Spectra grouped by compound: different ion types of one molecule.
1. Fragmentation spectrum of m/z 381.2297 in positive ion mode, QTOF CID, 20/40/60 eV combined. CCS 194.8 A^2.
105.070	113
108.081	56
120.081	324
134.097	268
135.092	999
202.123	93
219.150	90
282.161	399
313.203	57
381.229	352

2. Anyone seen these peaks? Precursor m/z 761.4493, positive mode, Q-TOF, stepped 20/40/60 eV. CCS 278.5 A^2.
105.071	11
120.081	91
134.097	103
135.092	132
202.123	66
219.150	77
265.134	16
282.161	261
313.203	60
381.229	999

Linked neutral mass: 380.2224 from 381.2297 as [M+H]+, 380.2210 from 761.4493 as [2M+H]+
Question: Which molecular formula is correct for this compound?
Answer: C22H28N4O2
Question: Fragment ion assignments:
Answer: from the [M+H]+ precursor, 282.161 C17H20N3O+; 135.092 C8H11N2+; 134.097 C9H12N+; 120.081 C8H10N+; 105.070 C8H9+
Question: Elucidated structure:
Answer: O=C(C1CC1)N(C)Cc1ccccc1CNC(=O)C1c2c[nH]nc2CCC1C
